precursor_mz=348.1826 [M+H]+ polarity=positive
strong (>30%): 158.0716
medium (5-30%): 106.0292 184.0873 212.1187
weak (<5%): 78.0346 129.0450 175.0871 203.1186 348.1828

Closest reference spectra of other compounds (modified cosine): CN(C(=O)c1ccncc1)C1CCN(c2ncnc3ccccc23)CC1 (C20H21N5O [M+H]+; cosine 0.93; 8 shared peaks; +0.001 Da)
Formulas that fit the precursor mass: C20H21N5O (+2.1 ppm), C9H24ClF2N9O (-2.1 ppm), C20H29NS2 (+3.4 ppm), C11H28Cl2FN7 (-4.0 ppm), C13H28ClF2N3O3 (-9.8 ppm); 40 CHNOPSFCl formulas within 10 ppm
Formula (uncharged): C20H21N5O
Exercise: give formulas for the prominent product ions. 212.1187 C13H14N3+; 203.1186 C12H15N2O+; 184.0873 C11H10N3+; 158.0716 C9H8N3+; 129.0450 C8H5N2+; 106.0292 C6H4NO+
Substructure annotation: amide, benzene ring, pyridine, piperidine, pyrimidine
Proposed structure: CN(C(=O)c1cccnc1)C1CCN(c2ncnc3ccccc23)CC1
Instrument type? Bruker timsTOF Pro 2
CE: 40 eV
Collision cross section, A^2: 186.0
